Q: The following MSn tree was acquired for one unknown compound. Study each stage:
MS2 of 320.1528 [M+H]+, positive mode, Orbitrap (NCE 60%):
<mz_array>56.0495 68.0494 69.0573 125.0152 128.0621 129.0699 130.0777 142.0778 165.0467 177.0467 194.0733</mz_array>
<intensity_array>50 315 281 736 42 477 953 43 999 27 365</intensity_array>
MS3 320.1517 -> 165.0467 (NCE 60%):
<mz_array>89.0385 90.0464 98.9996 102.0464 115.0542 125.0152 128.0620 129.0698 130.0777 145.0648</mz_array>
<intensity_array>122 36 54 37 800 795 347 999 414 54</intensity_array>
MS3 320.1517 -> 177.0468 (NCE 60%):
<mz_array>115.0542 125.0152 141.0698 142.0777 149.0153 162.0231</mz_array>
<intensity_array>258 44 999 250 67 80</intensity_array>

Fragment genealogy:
C17H23ClN3O+ -(C7H13N3O)-> C10H10Cl+
C17H23ClN3O+ -(C6H13N3O)-> C11H10Cl+
{"formula": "C17H22ClN3O", "smiles": "c1(C(C)(C)C)nnc(CN2CCCC2c2ccccc2Cl)o1"}
